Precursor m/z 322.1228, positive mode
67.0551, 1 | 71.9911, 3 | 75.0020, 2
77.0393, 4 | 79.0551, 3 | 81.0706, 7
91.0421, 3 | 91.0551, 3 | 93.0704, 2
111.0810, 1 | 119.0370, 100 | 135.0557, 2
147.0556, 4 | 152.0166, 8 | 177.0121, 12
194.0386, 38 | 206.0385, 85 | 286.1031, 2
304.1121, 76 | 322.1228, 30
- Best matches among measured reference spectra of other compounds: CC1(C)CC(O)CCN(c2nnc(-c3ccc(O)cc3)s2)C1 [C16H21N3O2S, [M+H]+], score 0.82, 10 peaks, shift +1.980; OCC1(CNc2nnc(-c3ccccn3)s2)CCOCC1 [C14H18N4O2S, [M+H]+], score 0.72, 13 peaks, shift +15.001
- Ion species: [M+H]+
- MONOISOTOPIC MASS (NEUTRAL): 321.1147
- Possible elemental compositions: C15H19N3O3S (+2.5 ppm), C13H21FNO5P (+4.3 ppm), C10H19F4N3O2S (+6.6 ppm); 52 CHNOPSFCl formulas within 10 ppm
- Which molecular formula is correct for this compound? C15H19N3O3S
- Determine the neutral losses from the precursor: H2O (water) to 304.1121
- Fingerprint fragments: 77.0393 = phenyl
- Can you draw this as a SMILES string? Oc1ccc(-c2nnc(NCCC3(O)CCOCC3)s2)cc1
- Instrument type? Bruker timsTOF Pro 2
- CE: stepped 20/40/60 eV
- Collision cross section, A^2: 179.8
